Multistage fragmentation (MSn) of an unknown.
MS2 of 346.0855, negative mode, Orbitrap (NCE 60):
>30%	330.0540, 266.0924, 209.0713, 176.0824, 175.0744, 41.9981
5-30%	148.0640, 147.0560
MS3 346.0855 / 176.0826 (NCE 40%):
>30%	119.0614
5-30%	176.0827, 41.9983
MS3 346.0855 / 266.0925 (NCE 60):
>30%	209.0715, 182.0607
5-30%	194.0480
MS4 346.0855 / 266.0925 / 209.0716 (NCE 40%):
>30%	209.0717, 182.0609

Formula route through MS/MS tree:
C16H16N3O4S-, minus C7H6O3S gives C9H10N3O-
1. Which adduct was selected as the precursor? [M-H]-
2. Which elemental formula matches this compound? C16H17N3O4S
3. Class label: Organoheterocyclic compounds > Diazanaphthalenes > Benzodiazines
4. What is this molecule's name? PFI-1
5. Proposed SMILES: COc1ccccc1S(=O)(=O)Nc1ccc2c(c1)CN(C)C(=O)N2
